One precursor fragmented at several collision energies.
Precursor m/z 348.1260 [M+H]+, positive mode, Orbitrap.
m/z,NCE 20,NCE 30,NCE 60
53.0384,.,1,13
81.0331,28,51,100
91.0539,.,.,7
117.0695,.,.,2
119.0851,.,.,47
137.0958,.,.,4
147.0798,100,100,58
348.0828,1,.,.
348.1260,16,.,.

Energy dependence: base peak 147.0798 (C10H11O+) at low CE -> 81.0331 (C5H5O+) at high CE.
FORMULA	C18H21NO4S
SMILES	Cc1cc(C)c(C(=O)N2CC(S(=O)(=O)Cc3ccco3)C2)c(C)c1
